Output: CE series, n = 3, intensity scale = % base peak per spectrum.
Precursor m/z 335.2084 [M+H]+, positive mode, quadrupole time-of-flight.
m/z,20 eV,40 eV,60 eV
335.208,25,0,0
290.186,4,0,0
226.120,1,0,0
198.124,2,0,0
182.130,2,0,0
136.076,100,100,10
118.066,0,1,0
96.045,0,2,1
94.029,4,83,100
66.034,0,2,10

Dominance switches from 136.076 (C8H10NO+) to 94.029 (C5H4NO+) across the collision energy range.
FRAGMENTS: 136.076 C8H10NO+, 94.029 C5H4NO+
FORMULA: C17H26N4O3
SMILES: CC(C)n1cccc1C(=O)N1CCN(C2(C(N)=O)CCOC2)CC1
